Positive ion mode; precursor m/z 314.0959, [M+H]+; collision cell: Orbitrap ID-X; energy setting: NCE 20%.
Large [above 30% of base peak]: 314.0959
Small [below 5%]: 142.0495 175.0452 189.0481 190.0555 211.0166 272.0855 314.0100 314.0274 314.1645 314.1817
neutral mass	313.0885
formula	C16H15N3O2S
precursor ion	C16H16N3O2S+
smiles	Cc1noc(C)c1C(=O)NCc1ccnc(-c2cccs2)c1
